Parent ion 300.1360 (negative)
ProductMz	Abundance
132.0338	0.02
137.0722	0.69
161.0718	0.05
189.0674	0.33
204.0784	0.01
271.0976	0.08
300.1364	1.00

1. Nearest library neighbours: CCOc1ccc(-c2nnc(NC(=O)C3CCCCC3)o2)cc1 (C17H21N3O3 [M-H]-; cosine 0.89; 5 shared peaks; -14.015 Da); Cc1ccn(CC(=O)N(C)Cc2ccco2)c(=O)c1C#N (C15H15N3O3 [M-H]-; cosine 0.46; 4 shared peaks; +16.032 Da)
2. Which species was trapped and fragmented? [M-H]-
3. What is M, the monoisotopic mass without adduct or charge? 301.1426
4. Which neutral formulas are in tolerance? C13H20FN3O4 (-1.7 ppm), C16H19N3O3 (+2.1 ppm), C11H17F2N7O (-9.9 ppm); 31 CHNOPSFCl formulas within 10 ppm
5. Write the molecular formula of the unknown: C16H19N3O3
6. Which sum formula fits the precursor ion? C16H18N3O3-
7. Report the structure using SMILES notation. CCOc1ccc(-c2nnc(NC(=O)C3CCCC3)o2)cc1
8. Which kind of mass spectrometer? Bruker timsTOF Pro 2
9. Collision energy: 20 eV
10. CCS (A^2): 184.9
